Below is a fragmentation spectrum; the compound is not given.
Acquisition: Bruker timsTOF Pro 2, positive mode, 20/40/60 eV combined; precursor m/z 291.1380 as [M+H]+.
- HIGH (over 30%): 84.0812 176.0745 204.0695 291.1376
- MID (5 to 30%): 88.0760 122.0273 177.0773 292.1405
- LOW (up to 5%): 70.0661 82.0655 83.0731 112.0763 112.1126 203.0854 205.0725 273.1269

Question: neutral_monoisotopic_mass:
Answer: 290.1300
Question: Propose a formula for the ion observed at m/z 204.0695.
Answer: C8H14NO3S+
Question: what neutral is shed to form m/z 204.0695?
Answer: C4H9NO
Question: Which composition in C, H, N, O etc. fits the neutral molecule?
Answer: C12H22N2O4S
Question: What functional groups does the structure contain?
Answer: amide; alcohol; sulfonamide; piperidine
Question: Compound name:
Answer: 1-(ethanesulfonyl)-N-[(1r,3r)-3-hydroxycyclobutyl]piperidine-3-carboxamide
Question: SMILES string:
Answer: CCS(=O)(=O)N1CCCC(C(=O)NC2CC(O)C2)C1
